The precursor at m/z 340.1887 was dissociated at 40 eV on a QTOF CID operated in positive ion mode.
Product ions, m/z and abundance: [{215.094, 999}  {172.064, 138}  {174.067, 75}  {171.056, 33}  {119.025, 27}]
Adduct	[M+H]+
Formula	C17H21N7O
Name	1-[6-(3,5-dimethyl-1H-pyrazol-1-yl)pyridin-3-yl]-3-methyl-3-[(1-methyl-1H-pyrazol-4-yl)methyl]urea
Smiles	Cc1cc(C)n(-c2ccc(NC(=O)N(C)Cc3cnn(C)c3)cn2)n1
